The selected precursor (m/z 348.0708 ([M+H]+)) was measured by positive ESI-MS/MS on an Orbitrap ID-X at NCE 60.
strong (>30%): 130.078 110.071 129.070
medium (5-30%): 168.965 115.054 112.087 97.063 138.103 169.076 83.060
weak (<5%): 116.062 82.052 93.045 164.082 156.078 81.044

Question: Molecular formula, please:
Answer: C16H18BrN3O
Question: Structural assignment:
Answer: CN(C(=O)C1(Cc2ccccc2Br)CC1)c1ccn(C)n1
